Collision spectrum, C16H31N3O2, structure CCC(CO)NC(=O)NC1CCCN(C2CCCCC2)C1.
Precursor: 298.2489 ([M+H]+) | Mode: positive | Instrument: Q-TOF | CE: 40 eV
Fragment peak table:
83.086;9[C6H11+]  84.082;100[C5H10N+]  101.108;3[C5H13N2+]  127.087;23[C6H11N2O+]  166.160;74[C11H20N+]  199.145;3[C10H19N2O2+]  209.165;11[C12H21N2O+]
Collision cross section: 182.2
